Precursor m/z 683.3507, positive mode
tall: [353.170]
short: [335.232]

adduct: [2M+Na]+
formula: C16H22N6O2
precursor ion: C32H44N12NaO4+
fragments: 353.170 C16H22N6NaO2+
instrument: Bruker timsTOF Pro 2
collision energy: 20 eV
ccs: 252.1
